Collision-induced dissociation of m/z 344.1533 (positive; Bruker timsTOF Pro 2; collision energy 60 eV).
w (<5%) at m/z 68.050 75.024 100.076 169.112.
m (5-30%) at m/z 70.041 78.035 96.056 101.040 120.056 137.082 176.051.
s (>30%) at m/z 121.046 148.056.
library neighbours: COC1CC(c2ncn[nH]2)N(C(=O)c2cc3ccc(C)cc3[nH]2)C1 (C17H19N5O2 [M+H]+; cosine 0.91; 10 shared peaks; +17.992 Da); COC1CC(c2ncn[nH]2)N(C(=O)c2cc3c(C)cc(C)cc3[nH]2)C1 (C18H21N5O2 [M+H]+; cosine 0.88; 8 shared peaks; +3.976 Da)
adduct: [M+H]+
formula: C17H18FN5O2
precursor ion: C17H19FN5O2+
smiles: COC1CC(c2ncn[nH]2)N(C(=O)c2cc3c(C)cc(F)cc3[nH]2)C1
